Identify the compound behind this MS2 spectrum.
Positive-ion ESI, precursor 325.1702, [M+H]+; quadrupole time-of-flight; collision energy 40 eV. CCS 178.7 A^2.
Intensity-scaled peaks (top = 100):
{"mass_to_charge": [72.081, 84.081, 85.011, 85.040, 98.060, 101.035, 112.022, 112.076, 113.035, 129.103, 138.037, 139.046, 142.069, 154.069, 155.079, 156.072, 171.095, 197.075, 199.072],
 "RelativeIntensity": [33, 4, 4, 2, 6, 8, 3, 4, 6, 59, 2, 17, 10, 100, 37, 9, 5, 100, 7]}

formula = C15H24N4O2S
groups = amide; urea; pyrrolidine; thiazole
smiles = CC(C)c1nc(CCNC(=O)NCC(=O)N2CCCC2)cs1
